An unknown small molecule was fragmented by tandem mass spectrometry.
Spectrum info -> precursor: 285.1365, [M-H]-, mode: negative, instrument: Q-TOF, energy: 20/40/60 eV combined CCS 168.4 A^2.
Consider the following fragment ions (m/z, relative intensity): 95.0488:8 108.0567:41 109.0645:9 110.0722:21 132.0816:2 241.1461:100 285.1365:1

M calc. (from [M-H]-): 285.1365 + 1.0073 = 286.1438 Da
Even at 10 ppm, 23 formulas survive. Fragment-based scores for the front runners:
C12H19FN4O3 -1.2 ppm, 100%
C15H18N4O2 +2.8 ppm, 100%
C13H23N2O3P -3.0 ppm, 100%
C14H23ClN2O2 -3.6 ppm, 100%
Coverage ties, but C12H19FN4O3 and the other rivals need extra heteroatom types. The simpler C15H18N4O2 is right (+2.8 ppm; RDBE 9).
Fragments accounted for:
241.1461 C14H17N4-, loss of carbon dioxide (CO2)
110.0722 C5H8N3-, loss of C10H9NO2
109.0645 C7H9O-, loss of C8H8N4O
108.0567 C5H6N3-, loss of C10H11NO2
Assigned: 2-[1-(3-methyl-1H-1,2,4-triazol-5-yl)ethyl]-1,2,3,4-tetrahydroisoquinoline-4-carboxylic acid / C15H18N4O2 / CC(c1nc(C)n[nH]1)N1Cc2ccccc2C(C(=O)O)C1
